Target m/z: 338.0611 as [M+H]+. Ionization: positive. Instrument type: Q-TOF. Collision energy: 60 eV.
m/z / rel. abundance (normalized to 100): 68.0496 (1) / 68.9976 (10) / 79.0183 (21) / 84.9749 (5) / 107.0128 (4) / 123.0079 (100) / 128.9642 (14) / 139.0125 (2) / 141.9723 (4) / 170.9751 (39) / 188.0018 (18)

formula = C14H12FN3O4S
smiles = Cc1cc(-c2noc(-c3cc(S(N)(=O)=O)c(C)o3)n2)ccc1F
